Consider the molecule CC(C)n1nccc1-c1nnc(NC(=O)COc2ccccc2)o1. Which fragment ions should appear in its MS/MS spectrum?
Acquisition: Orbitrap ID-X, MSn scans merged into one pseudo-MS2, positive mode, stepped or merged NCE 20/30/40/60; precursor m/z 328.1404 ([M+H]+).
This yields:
328.1400|100.0 C16H18N5O3+ / 206.1036|60.0 C9H12N5O+ / 177.0771|81.6 C8H9N4O+ / 164.0566|31.9 C6H6N5O+ / 134.0711|35.2 / 120.0554|32.8 / 107.0489|53.5 C7H7O+ / 107.0351|30.7 C4H3N4+ / 95.0489|40.8 C6H7O+ / 94.0398|91.5 / 77.0384|40.8 C6H5+ / 51.0229|51.4
